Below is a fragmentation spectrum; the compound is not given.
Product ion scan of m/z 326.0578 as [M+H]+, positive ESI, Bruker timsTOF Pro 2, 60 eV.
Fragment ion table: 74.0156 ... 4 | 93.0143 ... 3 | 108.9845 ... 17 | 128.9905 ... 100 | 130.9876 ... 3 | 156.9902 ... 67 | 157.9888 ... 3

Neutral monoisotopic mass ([M+H]+): 326.0578 - 1.0073 = 325.0505 Da
85 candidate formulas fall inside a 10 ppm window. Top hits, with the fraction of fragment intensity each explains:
C11H11F4N3O2S -0.9 ppm, 100%
C10H14Cl2FN5O2 -1.0 ppm, 100%
C8H10ClF2N7O3 +1.1 ppm, 100%
C13H12ClF4NO2 +3.9 ppm, 99%
C14H13F2N3S2 -4.2 ppm, 100%
Peak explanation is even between C13H12ClF4NO2 and C14H13F2N3S2. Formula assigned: C13H12ClF4NO2 (+3.9 ppm, RDBE 6).
Main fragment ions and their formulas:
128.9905 C6H3ClF+, loss of C7H10F3NO2
108.9845 C6H2Cl+, loss of C7H11F4NO2
74.0156 C6H2+, loss of C7H11ClF4NO2
Possible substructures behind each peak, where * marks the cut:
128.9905 *c1ccc(F)c(Cl)c1
108.9845 *c1ccc(*)c(Cl)c1
Identified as 1-(3-chloro-4-fluorobenzoyl)-4-(trifluoromethyl)piperidin-4-ol (C13H12ClF4NO2); SMILES: O=C(c1ccc(F)c(Cl)c1)N1CCC(O)(C(F)(F)F)CC1
Other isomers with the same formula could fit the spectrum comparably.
